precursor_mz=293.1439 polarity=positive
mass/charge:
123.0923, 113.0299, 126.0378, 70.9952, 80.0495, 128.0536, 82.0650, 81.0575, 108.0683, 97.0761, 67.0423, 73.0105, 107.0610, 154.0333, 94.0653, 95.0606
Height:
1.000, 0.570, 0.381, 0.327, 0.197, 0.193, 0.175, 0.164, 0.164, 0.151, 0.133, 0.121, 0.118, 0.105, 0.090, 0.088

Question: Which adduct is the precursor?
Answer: [M+H]+
Question: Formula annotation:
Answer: C14H20N4OS
Question: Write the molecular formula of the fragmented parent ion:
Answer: C14H21N4OS+
Question: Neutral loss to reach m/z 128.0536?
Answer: C8H11N3O
Question: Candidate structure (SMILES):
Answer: c1nn(C)c(C)c1C(C)NC(=O)c1sc(CC)nc1C
Question: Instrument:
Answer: Bruker timsTOF Pro 2
Question: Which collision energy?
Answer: 60 eV
Question: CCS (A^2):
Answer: 177.3
